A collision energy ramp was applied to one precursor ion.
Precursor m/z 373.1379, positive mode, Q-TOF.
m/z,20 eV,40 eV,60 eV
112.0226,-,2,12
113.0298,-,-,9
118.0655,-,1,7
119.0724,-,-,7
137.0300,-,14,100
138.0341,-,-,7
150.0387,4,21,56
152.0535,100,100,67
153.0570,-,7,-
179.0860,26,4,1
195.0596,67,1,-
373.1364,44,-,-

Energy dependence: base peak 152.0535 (C8H10NS+) at low CE -> 137.0300 (C7H7NS+) at high CE.
{"adduct": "[M+H]+", "formula": "C15H24N4O3S2", "smiles": "Cc1csc(C(NC(=O)N2CCN(S(C)(=O)=O)C(C)C2)C2CC2)n1"}
